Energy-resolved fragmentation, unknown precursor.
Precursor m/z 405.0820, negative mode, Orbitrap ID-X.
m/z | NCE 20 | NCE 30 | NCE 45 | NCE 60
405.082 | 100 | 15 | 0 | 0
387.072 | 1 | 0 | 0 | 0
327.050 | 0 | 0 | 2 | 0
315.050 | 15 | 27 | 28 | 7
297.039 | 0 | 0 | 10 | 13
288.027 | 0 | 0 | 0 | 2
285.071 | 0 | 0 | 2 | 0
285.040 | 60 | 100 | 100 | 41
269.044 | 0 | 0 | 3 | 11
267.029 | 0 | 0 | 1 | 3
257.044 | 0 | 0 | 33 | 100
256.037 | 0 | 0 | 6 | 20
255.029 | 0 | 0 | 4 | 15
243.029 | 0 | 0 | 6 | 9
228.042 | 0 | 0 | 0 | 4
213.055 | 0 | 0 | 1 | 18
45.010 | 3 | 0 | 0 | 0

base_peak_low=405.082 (C19H17O10-); base_peak_high=257.044 (C14H9O5-)
1. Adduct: [M-H]-
2. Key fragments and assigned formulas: 315.050 C16H11O7-, 297.039 C16H9O6-, 285.040 C15H9O6-, 269.044 C15H9O5-, 257.044 C14H9O5-, 256.037 C14H8O5-, 255.029 C14H7O5-, 213.055 C13H9O3-
3. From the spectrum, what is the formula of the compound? C19H18O10
4. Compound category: Benzopyrans
5. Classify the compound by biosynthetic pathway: Shikimates and Phenylpropanoids; Xanthones
6. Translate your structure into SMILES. C1(CO)OC(c2c(O)cc3oc4ccc(O)cc4c(=O)c3c2O)C(O)C(O)C1O
7. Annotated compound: Neolancerin
8. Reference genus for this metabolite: Hypericum
